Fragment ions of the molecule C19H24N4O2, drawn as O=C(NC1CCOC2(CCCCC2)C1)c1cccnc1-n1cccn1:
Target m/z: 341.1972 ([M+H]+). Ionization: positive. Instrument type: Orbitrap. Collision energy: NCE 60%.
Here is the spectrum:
above 30% of base peak: 172.051 | 5-30%: 67.054 / 93.070 | below 5%: 55.054 / 79.054 / 81.070 / 107.085 / 117.044 / 135.055 / 144.055 / 145.040 / 204.113
